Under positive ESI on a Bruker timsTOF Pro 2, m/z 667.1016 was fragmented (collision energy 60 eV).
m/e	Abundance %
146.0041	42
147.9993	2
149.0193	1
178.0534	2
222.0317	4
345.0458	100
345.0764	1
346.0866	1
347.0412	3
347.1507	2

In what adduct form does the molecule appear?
[2M+Na]+
MolecularFormula:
C13H14N4O2S2
Top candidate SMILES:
Cc1ccsc1-c1nnc(SCc2noc(C(C)C)n2)o1
